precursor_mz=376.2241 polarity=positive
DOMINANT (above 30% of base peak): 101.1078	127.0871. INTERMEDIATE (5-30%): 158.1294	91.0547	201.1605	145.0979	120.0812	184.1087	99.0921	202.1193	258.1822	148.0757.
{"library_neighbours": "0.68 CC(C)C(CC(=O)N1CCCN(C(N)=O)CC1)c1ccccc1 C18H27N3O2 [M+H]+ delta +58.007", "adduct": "[M+H]+", "formula": "C20H29N3O4", "diagnostic_ions": "91.0547 = benzyl/tropylium", "smiles": "CC(C)COC(=O)N1CCCN(C(=O)CNC(=O)Cc2ccccc2)CC1", "instrument": "Bruker timsTOF Pro 2", "collision_energy": "40 eV", "ccs": "186.6"}
